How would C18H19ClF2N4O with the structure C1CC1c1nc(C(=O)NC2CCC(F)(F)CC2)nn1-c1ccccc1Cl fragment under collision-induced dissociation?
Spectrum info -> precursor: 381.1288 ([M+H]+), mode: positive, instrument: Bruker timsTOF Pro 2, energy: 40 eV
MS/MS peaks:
peak_mz,Int.
246.0435,100
263.0705,10
151.0068,7
264.0579,6
245.0599,5
361.1242,4
99.0614,3
179.0015,2
CCS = 195.3
